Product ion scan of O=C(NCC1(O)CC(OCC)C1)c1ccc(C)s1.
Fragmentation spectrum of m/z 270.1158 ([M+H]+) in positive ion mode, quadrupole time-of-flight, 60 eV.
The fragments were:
67.0413/0.02
68.9795/0.03
82.0649/0.06
97.0106/0.32
125.0060/1.00
CCS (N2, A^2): 161.2
